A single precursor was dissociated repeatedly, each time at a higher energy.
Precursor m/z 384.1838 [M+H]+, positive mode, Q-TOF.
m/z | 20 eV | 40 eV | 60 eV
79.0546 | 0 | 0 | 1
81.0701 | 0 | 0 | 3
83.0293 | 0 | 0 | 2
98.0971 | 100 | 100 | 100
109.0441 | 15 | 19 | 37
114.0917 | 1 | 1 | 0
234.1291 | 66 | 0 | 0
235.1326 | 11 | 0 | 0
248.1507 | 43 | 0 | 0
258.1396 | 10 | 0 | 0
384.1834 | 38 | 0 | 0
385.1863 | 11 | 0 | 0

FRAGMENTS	248.1507 C12H18N5O+, 234.1291 C14H17FNO+, 109.0441 C7H6F+, 98.0971 C6H12N+
FORMULA	C20H22FN5O2
SMILES	c1(-c2nc(C3CCCCCN3C(=O)Cc3ccccc3F)no2)cnn(C)c1
